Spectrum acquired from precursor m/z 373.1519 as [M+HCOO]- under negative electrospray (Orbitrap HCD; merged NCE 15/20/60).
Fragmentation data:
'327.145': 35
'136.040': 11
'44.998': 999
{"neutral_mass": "328.1535", "formula": "C17H20N4O3", "groups": "urea; benzene ring; pyrazole", "smiles": "C(=O)(NCc1nn(C)c2c1CCCC2)Nc1ccc2c(c1)OCO2"}
